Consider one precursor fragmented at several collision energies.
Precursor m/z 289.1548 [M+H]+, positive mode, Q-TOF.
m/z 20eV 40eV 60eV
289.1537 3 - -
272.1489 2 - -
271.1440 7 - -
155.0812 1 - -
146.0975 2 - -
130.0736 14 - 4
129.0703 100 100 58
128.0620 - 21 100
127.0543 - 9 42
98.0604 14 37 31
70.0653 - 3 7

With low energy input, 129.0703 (C10H9+) is the prominent product ion; with high energy input, 128.0620 (C10H8+) is.
Annotate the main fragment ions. 129.0703 C10H9+; 128.0620 C10H8+; 127.0543 C10H7+; 98.0604 C5H8NO+. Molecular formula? C16H20N2O3. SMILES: CN1C(=O)CCC1C(=O)NCC1(O)Cc2ccccc2C1.
